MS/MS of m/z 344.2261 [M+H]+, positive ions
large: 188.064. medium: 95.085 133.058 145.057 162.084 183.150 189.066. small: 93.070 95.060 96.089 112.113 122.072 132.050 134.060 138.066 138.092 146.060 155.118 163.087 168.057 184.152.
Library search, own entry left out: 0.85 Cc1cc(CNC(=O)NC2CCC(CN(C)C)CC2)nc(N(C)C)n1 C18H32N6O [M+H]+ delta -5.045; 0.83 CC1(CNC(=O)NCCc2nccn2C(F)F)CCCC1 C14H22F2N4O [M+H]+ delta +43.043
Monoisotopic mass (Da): 343.2184
Top-ranked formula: C16H27F2N5O
SMILES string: CN(C)C1(CNC(=O)NCCc2nccn2C(F)F)CCCCC1
Instrument: Bruker timsTOF Pro 2
Energy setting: 40 eV
CCS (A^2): 179.3
